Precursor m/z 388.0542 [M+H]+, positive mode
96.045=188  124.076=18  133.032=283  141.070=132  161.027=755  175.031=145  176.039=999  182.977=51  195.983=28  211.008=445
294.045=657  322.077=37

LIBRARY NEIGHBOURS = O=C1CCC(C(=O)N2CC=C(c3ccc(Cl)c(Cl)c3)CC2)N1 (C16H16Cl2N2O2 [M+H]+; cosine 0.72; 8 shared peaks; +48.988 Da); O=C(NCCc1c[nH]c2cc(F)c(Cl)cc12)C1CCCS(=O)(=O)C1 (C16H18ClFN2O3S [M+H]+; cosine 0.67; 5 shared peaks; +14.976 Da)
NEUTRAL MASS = 387.0463
FORMULA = C17H19Cl2NO3S
PRECURSOR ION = C17H20Cl2NO3S+
FRAGMENTS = 294.045 C15H14Cl2NO+, 176.039 C6H10NO3S+, 161.027 C6H9O3S+
SMILES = C1(CC(=O)N2CC=C(c3ccc(Cl)c(Cl)c3)CC2)CCS(=O)(=O)C1
INSTRUMENT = Bruker timsTOF Pro 2
COLLISION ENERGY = 40 eV
CCS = 194.2
